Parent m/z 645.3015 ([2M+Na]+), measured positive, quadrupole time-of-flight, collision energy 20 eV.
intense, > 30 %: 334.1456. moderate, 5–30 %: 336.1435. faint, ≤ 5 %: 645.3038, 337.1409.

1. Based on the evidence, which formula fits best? C16H25NO3S
2. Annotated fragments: 334.1456 C16H25NNaO3S+
